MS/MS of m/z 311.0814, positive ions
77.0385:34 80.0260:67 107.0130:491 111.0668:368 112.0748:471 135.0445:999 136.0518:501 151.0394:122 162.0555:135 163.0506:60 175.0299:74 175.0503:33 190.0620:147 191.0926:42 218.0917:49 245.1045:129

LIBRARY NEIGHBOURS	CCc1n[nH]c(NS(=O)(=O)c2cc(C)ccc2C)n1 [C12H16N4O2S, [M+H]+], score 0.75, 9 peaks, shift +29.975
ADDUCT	[M+H]+
FORMULA	C12H14N4O4S
FRAGMENTS	135.0445 C8H7O2+; 111.0668 C4H7N4+; 107.0130 C6H3O2+; 77.0385 C6H5+
NAME	N-(3-ethyl-1H-1,2,4-triazol-5-yl)-2,3-dihydro-1,4-benzodioxine-6-sulfonamide
SMILES	N(c1nc(CC)n[nH]1)S(=O)(=O)c1ccc2c(c1)OCCO2
INSTRUMENT	Bruker timsTOF Pro 2
COLLISION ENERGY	40 eV
CCS	171.8
